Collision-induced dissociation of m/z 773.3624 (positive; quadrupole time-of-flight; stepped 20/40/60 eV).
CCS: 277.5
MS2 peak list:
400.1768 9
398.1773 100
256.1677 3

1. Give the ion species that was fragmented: [2M+Na]+
2. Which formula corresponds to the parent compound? C21H29NO3S
3. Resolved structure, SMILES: O=C(C1CCC2(CCC2)CC1)N1CCC(S(=O)(=O)c2ccccc2)CC1
4. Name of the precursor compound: 4-(benzenesulfonyl)-1-{spiro[3.5]nonane-7-carbonyl}piperidine
